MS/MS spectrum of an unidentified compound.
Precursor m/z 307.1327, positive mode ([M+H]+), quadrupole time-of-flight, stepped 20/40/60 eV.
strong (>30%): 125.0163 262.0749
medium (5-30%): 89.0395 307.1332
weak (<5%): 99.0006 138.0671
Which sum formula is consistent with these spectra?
C15H19ClN4O
2D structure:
CN(C)CCN(Cc1ccc(Cl)cc1)C(=O)c1cc[nH]n1
Identify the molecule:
N-[(4-chlorophenyl)methyl]-N-[2-(dimethylamino)ethyl]-1H-pyrazole-3-carboxamide
